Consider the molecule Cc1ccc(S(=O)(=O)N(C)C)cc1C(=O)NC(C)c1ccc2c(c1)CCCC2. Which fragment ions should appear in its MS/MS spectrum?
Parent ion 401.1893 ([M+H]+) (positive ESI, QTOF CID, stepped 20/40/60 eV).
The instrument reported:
91.0547 3 C7H7+
115.0548 2 C9H7+
117.0704 29 C9H9+
131.0861 10 C10H11+
159.1175 100 C12H15+
243.0802 5
Collision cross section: 205.7
